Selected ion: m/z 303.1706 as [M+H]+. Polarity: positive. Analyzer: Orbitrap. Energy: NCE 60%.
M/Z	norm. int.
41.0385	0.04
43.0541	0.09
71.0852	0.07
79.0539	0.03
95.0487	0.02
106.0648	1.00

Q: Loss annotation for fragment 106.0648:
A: C10H15NO3
Q: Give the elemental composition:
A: C17H22N2O3
Q: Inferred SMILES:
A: CCCCCC(=O)N(CN1C(=O)CCC1=O)c1ccccc1
